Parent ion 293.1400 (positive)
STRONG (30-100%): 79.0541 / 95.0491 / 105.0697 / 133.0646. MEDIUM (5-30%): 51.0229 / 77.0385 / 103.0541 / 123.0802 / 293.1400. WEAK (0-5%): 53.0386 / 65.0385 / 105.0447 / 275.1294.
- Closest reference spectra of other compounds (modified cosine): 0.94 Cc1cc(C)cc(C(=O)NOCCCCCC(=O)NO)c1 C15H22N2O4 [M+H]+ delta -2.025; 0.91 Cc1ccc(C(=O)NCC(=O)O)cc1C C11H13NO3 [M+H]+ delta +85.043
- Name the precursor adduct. [M+H]+
- Which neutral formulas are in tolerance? C17H16N4O (+1.1 ppm), C9H17F5N4O (+1.6 ppm), C13H21FO6 (+1.7 ppm), C6H19ClF2N8O (-3.8 ppm); 11 CHNOPSFCl formulas within 5 ppm
- What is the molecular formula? C17H16N4O
- Main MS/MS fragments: 133.0646 C9H9O+; 105.0697 C8H9+; 103.0541 C8H7+; 79.0541 C6H7+; 77.0385 C6H5+
- Annotated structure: c1(C)cc(C)cc(C(=O)Nc2ccccc2-c2ncn[nH]2)c1
- MS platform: Orbitrap ID-X, MSn scans merged into one pseudo-MS2
- Energy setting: stepped or merged NCE 15/20/40/60
